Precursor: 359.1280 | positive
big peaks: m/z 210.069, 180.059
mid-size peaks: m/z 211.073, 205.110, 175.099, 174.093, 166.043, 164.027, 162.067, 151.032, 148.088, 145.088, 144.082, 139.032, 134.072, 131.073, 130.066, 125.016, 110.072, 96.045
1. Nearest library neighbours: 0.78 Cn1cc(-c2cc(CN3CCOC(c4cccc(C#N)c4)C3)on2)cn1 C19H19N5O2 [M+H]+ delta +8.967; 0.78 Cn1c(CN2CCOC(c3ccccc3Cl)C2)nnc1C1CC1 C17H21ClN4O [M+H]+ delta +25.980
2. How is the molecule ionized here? [M+H]+
3. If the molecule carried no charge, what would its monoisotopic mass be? 358.1197
4. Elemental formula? C18H19ClN4O2
5. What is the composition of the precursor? C18H20ClN4O2+
6. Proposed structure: Cn1cc(-c2cc(CN3CCOC(c4ccccc4Cl)C3)on2)cn1
7. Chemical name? 2-(2-chlorophenyl)-4-{[3-(1-methyl-1H-pyrazol-4-yl)-1,2-oxazol-5-yl]methyl}morpholine
8. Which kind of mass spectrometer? Bruker timsTOF Pro 2
9. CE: 40 eV
10. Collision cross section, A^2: 190.7
